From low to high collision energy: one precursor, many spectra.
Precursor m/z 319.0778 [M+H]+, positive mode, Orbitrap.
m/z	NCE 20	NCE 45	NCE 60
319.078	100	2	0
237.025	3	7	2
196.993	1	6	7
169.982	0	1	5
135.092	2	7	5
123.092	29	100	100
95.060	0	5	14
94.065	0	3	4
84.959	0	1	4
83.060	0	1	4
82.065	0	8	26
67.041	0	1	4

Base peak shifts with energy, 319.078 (C15H16ClN4S+) first, then 123.092 (C7H11N2+) at the top of the ramp.
1. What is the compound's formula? C15H15ClN4S
2. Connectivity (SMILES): Cc1nccn1CC1CN(c2nc3ccc(Cl)cc3s2)C1
